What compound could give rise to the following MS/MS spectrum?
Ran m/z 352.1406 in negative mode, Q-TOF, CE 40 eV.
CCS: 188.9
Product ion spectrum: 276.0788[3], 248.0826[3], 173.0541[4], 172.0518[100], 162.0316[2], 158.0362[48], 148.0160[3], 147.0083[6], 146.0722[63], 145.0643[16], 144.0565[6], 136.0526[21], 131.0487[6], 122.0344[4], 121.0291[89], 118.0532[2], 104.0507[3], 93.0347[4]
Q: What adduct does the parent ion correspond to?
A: [M-H]-
Q: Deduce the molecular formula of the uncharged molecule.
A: C18H19N5O3
Q: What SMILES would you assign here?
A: COc1ccc(OC)c(CC(=O)Nc2ccc(C)c(-n3cnnn3)c2)c1
